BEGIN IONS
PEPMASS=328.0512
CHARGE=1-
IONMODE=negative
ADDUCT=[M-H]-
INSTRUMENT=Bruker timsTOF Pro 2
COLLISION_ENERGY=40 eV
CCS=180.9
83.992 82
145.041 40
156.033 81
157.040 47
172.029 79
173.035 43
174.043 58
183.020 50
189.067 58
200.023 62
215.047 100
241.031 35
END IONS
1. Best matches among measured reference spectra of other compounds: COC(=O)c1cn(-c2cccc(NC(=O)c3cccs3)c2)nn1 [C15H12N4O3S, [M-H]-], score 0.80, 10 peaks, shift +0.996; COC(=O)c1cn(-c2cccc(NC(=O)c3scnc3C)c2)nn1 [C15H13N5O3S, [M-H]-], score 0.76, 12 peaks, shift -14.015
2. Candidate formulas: C14H11N5O3S (+0.7 ppm), C12H8FN9S (-6.9 ppm), C13H16Cl2F3NO (+7.2 ppm); 82 CHNOPSFCl formulas within 10 ppm
3. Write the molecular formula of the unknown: C14H11N5O3S
4. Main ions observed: 183.020 C10H3N2O2-; 173.035 C9H5N2O2-; 83.992 C3H2NS-
5. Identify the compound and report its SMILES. COC(=O)c1cn(-c2cccc(NC(=O)c3cscn3)c2)nn1
